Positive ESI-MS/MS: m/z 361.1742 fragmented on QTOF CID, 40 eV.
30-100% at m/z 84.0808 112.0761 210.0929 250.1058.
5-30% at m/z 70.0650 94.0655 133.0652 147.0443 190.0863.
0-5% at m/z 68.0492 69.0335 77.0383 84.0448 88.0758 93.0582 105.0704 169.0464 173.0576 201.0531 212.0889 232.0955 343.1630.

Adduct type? [M+H]+
Formula: C17H23F3N2O3
Elucidated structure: CN(CC(O)COc1ccccc1C(F)(F)F)C(=O)C1CCNCC1
What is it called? N-{2-hydroxy-3-[2-(trifluoromethyl)phenoxy]propyl}-N-methylpiperidine-4-carboxamide
